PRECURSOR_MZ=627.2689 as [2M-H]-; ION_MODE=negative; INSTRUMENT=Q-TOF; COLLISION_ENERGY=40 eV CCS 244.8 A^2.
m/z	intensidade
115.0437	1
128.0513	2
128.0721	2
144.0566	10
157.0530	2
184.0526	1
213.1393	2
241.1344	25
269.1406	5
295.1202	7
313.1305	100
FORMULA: C16H18N4O3
SMILES: O=C(O)C1CCCCN1C(=O)Cn1cc(-c2ccccc2)nn1
NAME: (2R)-1-[2-(4-phenyl-1H-1,2,3-triazol-1-yl)acetyl]piperidine-2-carboxylic acid
